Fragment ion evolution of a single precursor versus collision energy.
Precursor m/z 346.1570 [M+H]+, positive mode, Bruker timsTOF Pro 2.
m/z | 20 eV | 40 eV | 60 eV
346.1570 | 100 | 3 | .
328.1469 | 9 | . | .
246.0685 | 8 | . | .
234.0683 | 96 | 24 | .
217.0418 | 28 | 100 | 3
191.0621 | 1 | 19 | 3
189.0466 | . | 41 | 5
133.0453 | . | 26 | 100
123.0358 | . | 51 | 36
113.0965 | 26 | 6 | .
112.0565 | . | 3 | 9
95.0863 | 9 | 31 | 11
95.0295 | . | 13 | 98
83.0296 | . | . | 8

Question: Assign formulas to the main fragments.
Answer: 234.0683 C11H9FN3O2+, 217.0418 C11H6FN2O2+, 191.0621 C10H8FN2O+, 189.0466 C10H6FN2O+, 113.0965 C7H13O+, 95.0863 C7H11+, 95.0295 C6H4F+
Question: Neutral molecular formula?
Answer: C18H20FN3O3
Question: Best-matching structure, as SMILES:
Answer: c1cccc(F)c1-n1nc(C(=O)NCC2(C)CCCCO2)ccc1=O
